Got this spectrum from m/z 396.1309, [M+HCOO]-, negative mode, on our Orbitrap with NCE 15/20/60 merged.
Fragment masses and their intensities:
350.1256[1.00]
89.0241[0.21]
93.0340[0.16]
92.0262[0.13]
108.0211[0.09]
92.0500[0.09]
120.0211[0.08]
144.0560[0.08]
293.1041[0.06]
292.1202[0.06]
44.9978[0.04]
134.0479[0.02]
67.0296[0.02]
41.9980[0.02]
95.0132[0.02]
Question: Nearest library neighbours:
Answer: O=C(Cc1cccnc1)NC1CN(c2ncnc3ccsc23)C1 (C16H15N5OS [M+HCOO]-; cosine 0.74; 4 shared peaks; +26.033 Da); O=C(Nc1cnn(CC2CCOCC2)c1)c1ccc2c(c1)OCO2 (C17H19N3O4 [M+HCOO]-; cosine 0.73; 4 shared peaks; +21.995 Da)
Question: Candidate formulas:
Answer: C18H17N5O3 (-1.3 ppm), C11H22F4N3O3P (-2.3 ppm), C12H22ClF4N3O2 (-2.8 ppm), C13H20F3N5OS (-3.9 ppm), C12H22ClN5O5 (+5.0 ppm); 34 CHNOPSFCl formulas within 5 ppm
Question: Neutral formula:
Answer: C18H17N5O3
Question: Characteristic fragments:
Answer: 41.9980 = cyanate
Question: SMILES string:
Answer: NC(=O)COc1ccc(C(=O)NCc2ccnc(-n3ccnc3)c2)cc1
